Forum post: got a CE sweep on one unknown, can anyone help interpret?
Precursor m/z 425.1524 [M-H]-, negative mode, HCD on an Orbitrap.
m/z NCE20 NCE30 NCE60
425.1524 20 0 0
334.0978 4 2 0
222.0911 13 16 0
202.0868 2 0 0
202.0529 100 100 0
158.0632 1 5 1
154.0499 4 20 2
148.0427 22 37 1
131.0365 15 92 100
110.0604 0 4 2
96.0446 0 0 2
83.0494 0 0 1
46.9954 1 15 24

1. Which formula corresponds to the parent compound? C23H26N2O4S
2. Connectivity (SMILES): CSCCC(NC(=O)CCn1ccc2ccc(OCc3ccccc3)cc21)C(=O)O
